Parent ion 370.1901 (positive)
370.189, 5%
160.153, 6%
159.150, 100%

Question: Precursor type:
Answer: [M+H]+
Question: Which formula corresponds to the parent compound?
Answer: C18H28ClN3O3
Question: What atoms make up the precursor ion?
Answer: C18H29ClN3O3+
Question: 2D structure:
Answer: COc1ccc(CCNC(=O)N2CCN(CC(C)O)C(C)C2)c(Cl)c1
Question: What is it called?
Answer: N-[2-(2-chloro-4-methoxyphenyl)ethyl]-4-(2-hydroxypropyl)-3-methylpiperazine-1-carboxamide
Question: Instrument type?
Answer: Bruker timsTOF Pro 2
Question: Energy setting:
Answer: 20 eV
Question: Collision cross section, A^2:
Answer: 179.9
